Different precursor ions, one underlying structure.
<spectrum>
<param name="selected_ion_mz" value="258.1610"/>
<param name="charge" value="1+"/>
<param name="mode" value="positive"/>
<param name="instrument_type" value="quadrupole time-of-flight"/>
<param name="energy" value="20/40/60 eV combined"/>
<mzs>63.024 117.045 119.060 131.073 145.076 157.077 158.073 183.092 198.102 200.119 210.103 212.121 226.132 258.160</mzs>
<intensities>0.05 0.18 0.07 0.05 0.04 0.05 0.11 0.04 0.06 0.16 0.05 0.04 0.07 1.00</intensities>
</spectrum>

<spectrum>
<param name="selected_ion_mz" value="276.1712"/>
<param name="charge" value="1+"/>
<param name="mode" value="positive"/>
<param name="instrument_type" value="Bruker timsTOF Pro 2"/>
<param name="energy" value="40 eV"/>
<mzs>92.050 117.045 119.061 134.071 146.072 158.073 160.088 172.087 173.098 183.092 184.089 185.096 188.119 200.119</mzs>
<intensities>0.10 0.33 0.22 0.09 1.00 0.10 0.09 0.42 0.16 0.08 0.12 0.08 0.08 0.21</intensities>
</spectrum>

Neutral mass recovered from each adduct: 275.1643 from 258.1610 as [M+H-H2O]+, 275.1639 from 276.1712 as [M+H]+.
Formula: C15H21N3O2. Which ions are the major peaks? from the [M+H]+ precursor, 200.119 C12H14N3+, 172.087 C10H10N3+, 146.072 C8H8N3+, 119.061 C7H7N2+, 117.045 C7H5N2+. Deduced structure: COCC1CN(c2nc(C)ccc2C#N)CC(C)(C)O1. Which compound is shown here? 2-[6-(methoxymethyl)-2,2-dimethylmorpholin-4-yl]-6-methylpyridine-3-carbonitrile.
